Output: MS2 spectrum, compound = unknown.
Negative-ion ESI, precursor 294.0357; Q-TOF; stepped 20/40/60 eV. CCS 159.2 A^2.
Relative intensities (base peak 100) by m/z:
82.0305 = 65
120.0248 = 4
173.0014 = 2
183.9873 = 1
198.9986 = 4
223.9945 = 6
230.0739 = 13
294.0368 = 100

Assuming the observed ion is [M-H]-, M is 294.0357 + 1.0073 = 295.0430 Da.
59 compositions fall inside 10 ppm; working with C12H10FN3O3S (+1.0 ppm; RDBE 9).
Fragments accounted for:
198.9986 C7H4FN2O2S-, loss of C5H5NO
120.0248 C7H3FN-, loss of C5H6N2O3S
Substructure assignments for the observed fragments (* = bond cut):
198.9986 *NS(=O)(=O)c1cccc(F)c1C#N
120.0248 *c1cccc(F)c1C#N
Compound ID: 2-cyano-3-fluoro-N-[(5-methyl-1,3-oxazol-2-yl)methyl]benzene-1-sulfonamide; molecular formula C12H10FN3O3S; SMILES Cc1cnc(CNS(=O)(=O)c2cccc(F)c2C#N)o1
